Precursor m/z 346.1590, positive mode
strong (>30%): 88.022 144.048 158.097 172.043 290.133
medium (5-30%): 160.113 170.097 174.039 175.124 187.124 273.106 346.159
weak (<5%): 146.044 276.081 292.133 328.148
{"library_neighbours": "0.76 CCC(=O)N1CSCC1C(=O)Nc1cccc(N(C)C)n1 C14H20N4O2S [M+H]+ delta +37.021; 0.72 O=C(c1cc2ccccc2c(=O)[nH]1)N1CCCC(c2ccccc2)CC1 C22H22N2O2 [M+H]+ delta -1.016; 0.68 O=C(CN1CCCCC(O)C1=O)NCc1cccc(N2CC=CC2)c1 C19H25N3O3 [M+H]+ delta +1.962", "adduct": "[M+H]+", "candidate_formulas": "C18H23N3O2S (+1.8 ppm), C13H23F4N3OS (+5.6 ppm), C15H19N7O3 (-9.3 ppm); 57 CHNOPSFCl formulas within 10 ppm", "formula": "C18H23N3O2S", "fragments": "290.133 C15H20N3OS+, 172.043 C7H10NO2S+, 158.097 C11H12N+, 144.048 C6H10NOS+, 88.022 C3H6NS+", "name": "N-[2-(6-methyl-1H-indol-3-yl)ethyl]-3-propanoyl-1,3-thiazolidine-4-carboxamide", "smiles": "CCC(=O)N1CSCC1C(=O)NCCc1c[nH]c2cc(C)ccc12", "instrument": "Bruker timsTOF Pro 2", "collision_energy": "20 eV", "ccs": "176.2"}
